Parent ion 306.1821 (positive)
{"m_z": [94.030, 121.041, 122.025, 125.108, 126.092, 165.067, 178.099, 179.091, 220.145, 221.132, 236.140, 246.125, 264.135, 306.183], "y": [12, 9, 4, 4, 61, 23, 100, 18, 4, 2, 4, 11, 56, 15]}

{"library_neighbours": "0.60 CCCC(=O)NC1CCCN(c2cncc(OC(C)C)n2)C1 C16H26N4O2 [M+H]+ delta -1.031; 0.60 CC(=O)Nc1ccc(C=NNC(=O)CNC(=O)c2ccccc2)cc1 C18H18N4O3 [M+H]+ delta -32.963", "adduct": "[M+H]+", "formula": "C16H23N3O3", "smiles": "CC(C)Oc1cccc(C(=O)N2CCN(C)C(=O)C2(C)C)n1", "instrument": "Bruker timsTOF Pro 2", "collision_energy": "stepped 20/40/60 eV", "ccs": "178.4"}
